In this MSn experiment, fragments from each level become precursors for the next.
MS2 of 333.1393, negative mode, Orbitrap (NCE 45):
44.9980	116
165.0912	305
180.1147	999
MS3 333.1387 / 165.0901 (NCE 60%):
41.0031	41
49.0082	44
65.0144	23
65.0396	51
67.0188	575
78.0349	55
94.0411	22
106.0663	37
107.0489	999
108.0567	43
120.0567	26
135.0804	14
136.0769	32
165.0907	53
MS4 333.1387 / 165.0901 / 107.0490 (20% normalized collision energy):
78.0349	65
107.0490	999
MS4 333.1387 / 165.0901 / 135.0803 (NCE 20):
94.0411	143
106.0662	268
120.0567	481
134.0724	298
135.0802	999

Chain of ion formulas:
C16H21N4O2S-, minus C8H10NOS gives C8H11N3O-, minus C3H6O gives C5H5N3-
C16H21N4O2S-, minus C8H10NOS gives C8H11N3O-, minus CH2O gives C7H9N3-
1. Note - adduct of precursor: [M-H]-
2. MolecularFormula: C16H22N4O2S
3. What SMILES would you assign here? CC(NC(=O)Nc1cc(C2CCCOC2)nn1C)c1cccs1
